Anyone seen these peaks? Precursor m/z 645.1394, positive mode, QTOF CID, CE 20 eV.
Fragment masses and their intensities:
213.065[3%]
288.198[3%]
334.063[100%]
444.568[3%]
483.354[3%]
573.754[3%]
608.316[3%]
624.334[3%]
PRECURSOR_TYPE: [2M+Na]+
What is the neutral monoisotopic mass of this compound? 311.0762
Provide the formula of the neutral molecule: C13H17N3O2S2
